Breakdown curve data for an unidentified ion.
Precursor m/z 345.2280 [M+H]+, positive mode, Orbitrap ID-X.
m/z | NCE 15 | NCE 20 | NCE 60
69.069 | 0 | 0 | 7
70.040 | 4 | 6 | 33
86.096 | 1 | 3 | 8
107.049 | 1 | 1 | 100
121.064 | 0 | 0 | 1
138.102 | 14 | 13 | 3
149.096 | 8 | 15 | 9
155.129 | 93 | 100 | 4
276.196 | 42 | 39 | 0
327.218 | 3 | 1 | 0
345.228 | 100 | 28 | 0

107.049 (C7H7O+) becomes the base peak at high energy, while 345.228 (C19H29N4O2+) holds that role at low energy.
Q: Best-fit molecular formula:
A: C19H28N4O2
Q: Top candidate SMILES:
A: c1(OCCC)ccc(CCC(=O)NC(Cn2nccn2)C(C)C)cc1
